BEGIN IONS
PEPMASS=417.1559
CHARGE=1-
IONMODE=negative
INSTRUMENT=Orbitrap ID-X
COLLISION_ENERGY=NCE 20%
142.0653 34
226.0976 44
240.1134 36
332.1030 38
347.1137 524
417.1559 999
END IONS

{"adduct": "[M-H]-", "formula": "C23H22N4O4", "precursor_ion": "C23H21N4O4-", "fragments": "347.1137 C19H15N4O3-; 240.1134 C14H14N3O-; 226.0976 C13H12N3O-", "smiles": "CCCc1nnc(-c2cc3ccccc3n2CC(=O)Nc2ccc3c(c2)OCCO3)o1"}
